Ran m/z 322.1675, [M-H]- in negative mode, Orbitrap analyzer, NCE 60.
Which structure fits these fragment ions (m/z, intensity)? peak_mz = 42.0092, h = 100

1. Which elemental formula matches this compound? C18H21N5O
2. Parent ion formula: C18H20N5O-
3. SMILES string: CCn1nnnc1NCc1cccc(OCc2ccc(C)cc2)c1
4. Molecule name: N-(1-ethyl-1H-tetraazol-5-yl)-N-{3-[(4-methylbenzyl)oxy]benzyl}amine
